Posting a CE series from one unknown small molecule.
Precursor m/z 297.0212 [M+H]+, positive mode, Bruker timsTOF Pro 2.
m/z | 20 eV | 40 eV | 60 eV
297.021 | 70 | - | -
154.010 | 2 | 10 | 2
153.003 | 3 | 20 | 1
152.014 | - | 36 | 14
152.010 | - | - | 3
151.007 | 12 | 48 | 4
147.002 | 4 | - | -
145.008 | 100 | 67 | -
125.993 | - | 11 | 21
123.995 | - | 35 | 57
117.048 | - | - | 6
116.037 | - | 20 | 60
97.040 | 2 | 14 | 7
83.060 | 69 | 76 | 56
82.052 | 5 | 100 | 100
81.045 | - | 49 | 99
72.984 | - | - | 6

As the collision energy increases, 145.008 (C4H5N2O2S+) gives way to 82.052 (C4H6N2+) as the dominant ion.
1. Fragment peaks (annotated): 145.008 C4H5N2O2S+, 123.995 C6H3ClN+, 116.037 C7H4N2+, 83.060 C4H7N2+, 82.052 C4H6N2+, 81.045 C4H5N2+
2. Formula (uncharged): C11H9ClN4O2S
3. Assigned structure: Cn1cc(S(=O)(=O)Nc2cc(Cl)ccc2C#N)cn1
